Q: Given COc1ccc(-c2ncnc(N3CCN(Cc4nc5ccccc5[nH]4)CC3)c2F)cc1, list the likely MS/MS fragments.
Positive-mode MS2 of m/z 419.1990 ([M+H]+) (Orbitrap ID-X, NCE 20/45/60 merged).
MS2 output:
large [>30%] at m/z 131.0601, 246.1037, 272.1195, 419.1989.
medium [5-30%] at m/z 82.0649, 220.0879, 231.0801, 289.1461, 301.1460.
small [<5%] at m/z 80.0491, 159.0551, 257.0957.
